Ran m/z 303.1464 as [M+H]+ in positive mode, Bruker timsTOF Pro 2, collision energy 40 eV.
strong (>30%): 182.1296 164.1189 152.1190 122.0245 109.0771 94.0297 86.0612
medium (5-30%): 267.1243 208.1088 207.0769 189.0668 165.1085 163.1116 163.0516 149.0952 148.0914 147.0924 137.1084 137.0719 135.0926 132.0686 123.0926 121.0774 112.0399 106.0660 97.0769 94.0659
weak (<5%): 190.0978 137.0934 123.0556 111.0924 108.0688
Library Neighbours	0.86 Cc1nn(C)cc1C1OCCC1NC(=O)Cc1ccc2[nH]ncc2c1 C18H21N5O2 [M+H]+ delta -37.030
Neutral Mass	302.1379
Candidate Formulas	C15H18N4O3 (+4.1 ppm), C13H15FN8 (-4.1 ppm), C9H19N8O2P (+7.5 ppm), C10H16F2N8O (-7.9 ppm); 32 CHNOPSFCl formulas within 10 ppm
Formula	C15H18N4O3
Fragments	164.1189 C9H14N3+, 122.0245 C6H4NO2+, 109.0771 C6H9N2+, 94.0297 C5H4NO+, 86.0612 C4H8NO+
Smiles	Cc1nn(C)cc1C1OCCC1NC(=O)c1ncccc1O
